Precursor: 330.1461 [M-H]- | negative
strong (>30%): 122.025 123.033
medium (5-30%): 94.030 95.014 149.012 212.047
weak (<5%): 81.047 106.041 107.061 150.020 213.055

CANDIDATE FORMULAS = C17H21N3O4 (+0.5 ppm), C16H26ClNO4 (-5.0 ppm), C10H26FN5O2S2 (+6.6 ppm), C17H21F4NO (-7.7 ppm); 44 CHNOPSFCl formulas within 10 ppm
FORMULA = C17H21N3O4
SMILES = COc1ccc(O)c(NC(=O)c2cnn(C3CCOCC3)c2C)c1
NAME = N-(2-hydroxy-5-methoxyphenyl)-5-methyl-1-(oxan-4-yl)-1H-pyrazole-4-carboxamide
INSTRUMENT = Bruker timsTOF Pro 2
COLLISION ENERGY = 60 eV
CCS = 188.2
